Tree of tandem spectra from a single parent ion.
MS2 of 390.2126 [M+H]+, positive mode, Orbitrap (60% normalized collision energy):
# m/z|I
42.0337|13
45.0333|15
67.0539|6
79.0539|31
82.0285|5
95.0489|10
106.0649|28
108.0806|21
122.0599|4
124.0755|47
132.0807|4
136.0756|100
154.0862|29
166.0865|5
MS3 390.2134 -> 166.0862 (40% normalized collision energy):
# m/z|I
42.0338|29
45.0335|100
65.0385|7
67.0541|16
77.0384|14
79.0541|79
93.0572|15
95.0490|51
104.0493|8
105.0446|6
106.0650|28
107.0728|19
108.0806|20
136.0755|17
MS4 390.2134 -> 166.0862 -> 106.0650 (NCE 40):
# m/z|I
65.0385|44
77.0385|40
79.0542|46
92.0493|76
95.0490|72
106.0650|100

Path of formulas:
C19H28N5O4+ -(C10H16N4O2)-> C9H12NO2+ -(C2H4O2)-> C7H8N+
What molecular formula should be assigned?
C19H27N5O4
Report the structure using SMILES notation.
COCc1cnc(OC)c(CNC2CCN(c3cc(=O)n(C)c(=O)n3C)C2)c1
